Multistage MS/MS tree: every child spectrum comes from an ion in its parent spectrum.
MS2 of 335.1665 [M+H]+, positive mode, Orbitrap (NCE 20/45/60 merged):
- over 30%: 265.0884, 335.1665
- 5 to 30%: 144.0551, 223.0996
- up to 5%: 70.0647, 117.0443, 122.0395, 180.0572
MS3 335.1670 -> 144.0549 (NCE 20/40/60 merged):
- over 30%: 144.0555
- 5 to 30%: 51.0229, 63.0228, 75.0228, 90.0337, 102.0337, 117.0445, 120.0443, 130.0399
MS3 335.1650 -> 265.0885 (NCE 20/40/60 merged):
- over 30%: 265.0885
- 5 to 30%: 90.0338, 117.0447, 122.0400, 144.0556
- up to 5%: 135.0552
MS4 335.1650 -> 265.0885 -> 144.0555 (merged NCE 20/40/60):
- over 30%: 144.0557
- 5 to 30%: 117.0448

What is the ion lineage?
C20H20FN4+ -(C5H10)-> C15H10FN4+
Neutral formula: C20H19FN4. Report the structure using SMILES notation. n1c(-c2ccc(F)cc2)n(CCCCC)c2nc3ccccc3nc12. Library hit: 2-(4-fluorophenyl)-1-pentyl-1H-imidazo[4,5-b]quinoxaline.
